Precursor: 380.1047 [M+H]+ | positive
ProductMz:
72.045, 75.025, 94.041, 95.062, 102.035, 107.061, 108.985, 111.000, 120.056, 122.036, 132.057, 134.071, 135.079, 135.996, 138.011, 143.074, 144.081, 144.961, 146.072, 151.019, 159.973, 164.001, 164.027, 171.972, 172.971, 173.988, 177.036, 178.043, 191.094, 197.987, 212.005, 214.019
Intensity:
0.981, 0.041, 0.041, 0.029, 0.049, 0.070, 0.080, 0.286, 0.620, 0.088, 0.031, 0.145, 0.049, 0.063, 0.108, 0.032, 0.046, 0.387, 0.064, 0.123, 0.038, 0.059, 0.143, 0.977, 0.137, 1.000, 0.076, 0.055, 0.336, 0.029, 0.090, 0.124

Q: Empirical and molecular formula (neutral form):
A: C17H19Cl2N5O
Q: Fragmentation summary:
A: 173.988 C7H6Cl2N+, 171.972 C7H4Cl2N+, 72.045 C3H6NO+
Q: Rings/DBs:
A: 10
Q: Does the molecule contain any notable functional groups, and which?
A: amide, aniline nitrogen, benzene ring, pyrrolidine, aryl chloride
Q: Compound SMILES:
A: CN(C)C(=O)c1ccc(NC2CCN(c3ccc(Cl)cc3Cl)C2)nn1
Q: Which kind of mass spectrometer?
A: Bruker timsTOF Pro 2
Q: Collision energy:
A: 60 eV
Q: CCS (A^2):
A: 187.7
